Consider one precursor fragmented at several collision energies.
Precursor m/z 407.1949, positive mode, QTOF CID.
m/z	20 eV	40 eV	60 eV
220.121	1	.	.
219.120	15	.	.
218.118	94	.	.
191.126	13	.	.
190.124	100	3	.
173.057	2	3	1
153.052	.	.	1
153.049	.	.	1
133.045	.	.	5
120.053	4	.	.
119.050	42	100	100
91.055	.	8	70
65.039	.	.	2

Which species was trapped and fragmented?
[M+H]+
Key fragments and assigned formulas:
218.118 C13H16NO2+; 119.050 C8H7O+; 91.055 C7H7+
Which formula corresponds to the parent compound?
C22H25F3N2O2
SMILES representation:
Cc1ccccc1C(=O)NC(C(=O)NC(C)c1cccc(C(F)(F)F)c1)C(C)C
